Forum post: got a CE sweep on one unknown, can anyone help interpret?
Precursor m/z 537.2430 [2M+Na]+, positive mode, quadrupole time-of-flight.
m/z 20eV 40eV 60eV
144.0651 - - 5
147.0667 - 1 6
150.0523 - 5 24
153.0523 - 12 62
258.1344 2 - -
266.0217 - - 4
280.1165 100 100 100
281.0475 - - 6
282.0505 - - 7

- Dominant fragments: 280.1165 C12H19NNaO5+; 153.0523 C6H10NaO3+; 150.0523 C6H9NNaO2+
- Molecular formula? C12H19NO5
- Molecular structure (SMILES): O=C(O)CC1COCCN1C(=O)COCC1CC1
